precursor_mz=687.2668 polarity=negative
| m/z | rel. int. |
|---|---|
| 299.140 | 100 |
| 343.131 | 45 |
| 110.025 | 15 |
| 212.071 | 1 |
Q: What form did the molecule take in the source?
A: [2M-H]-
Q: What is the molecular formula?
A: C18H20N2O5
Q: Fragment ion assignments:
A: 343.131 C18H19N2O5-; 299.140 C17H19N2O3-; 110.025 C5H4NO2-
Q: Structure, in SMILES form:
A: O=C(NCC(c1ccccc1)N1CCOCC1)c1cc(C(=O)O)co1
Q: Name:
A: 5-{[2-(morpholin-4-yl)-2-phenylethyl]carbamoyl}furan-3-carboxylic acid
Q: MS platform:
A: Bruker timsTOF Pro 2
Q: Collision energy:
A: 40 eV
Q: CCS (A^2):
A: 270.3
